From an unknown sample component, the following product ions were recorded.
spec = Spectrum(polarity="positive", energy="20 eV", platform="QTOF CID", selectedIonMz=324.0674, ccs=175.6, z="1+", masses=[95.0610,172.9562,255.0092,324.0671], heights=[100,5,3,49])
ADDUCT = [M+H]+
FORMULA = C15H15Cl2N3O
NAME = 3,5-dichloro-N-cyclopropyl-N-[(1-methyl-1H-imidazol-2-yl)methyl]benzamide
SMILES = Cn1ccnc1CN(C(=O)c1cc(Cl)cc(Cl)c1)C1CC1
